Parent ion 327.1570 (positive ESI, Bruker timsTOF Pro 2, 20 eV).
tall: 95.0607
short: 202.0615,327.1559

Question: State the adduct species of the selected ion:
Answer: [M+H]+
Question: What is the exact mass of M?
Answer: 326.1491
Question: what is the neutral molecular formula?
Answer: C16H18N6O2
Question: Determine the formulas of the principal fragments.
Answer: 95.0607 C5H7N2+
Question: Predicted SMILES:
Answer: CN(Cc1cnn(C)c1)C(=O)CCc1nc(-c2ccccn2)no1
